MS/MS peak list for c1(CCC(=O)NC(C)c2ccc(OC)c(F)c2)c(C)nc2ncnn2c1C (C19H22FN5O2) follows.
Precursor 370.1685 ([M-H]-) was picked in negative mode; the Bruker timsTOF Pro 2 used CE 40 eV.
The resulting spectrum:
S, above 30% of base peak: 147.068 [C7H7N4-] / 152.052 [C8H7FNO-] / 175.099 [C9H11N4-]. M, 5-30%: 159.067 [C8H7N4-] / 160.075 [C10H10NO-] / 180.047 [C9H7FNO2-] / 195.069 / 201.078 [C10H9N4O-] / 210.093. W, below 5%: 83.037 / 125.040 / 133.077.
